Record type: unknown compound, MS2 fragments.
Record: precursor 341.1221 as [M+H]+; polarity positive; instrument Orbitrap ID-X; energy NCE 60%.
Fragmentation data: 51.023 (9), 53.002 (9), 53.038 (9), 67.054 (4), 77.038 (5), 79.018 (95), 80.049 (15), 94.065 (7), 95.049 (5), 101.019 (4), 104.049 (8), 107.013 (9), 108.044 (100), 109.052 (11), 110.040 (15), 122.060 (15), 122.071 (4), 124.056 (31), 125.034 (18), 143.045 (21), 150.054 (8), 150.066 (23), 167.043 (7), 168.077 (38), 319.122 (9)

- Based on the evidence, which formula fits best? C15H15F3N4O2
- Translate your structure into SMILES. C(CC(=O)N1CCn2nc(C(F)(F)F)cc2C1)c1ccc(=O)[nH]c1
